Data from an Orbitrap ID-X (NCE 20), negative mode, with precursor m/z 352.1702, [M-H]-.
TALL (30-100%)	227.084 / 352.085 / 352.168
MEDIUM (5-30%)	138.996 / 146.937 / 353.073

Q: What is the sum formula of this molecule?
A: C17H27N3O3S
Q: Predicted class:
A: Organic acids and derivatives > Carboxylic acids and derivatives > Carboxylic acid derivatives
Q: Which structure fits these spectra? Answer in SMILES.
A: Cn1cc(S(=O)(=O)N2CCCCC2)cc1C(=O)NC1CCCCC1
